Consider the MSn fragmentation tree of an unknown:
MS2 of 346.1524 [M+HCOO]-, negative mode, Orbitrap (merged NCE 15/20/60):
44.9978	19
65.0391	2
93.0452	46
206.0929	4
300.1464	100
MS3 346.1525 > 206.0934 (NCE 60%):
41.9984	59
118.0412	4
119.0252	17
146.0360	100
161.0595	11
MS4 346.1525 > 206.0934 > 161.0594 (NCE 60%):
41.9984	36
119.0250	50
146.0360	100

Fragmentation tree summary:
C16H20N5O4- -(C6H8N2O2)-> C10H12N3O2- -(C2H5O)-> C8H7N3O-
FORMULA: C15H19N5O2
SMILES: Cc1nnccc1C(=O)NCC1(c2cnn(C)c2)CCCO1
